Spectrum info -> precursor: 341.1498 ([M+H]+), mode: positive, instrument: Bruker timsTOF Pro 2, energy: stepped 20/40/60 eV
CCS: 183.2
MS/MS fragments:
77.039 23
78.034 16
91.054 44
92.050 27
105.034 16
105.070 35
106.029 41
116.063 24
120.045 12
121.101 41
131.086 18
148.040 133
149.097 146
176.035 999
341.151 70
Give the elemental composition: C19H20N2O4. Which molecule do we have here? N-[2-(4-hydroxy-3,5-dimethylphenyl)ethyl]-3-oxo-3,4-dihydro-2H-1,4-benzoxazine-7-carboxamide. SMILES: C1Oc2cc(C(=O)NCCc3cc(C)c(O)c(C)c3)ccc2NC1=O.
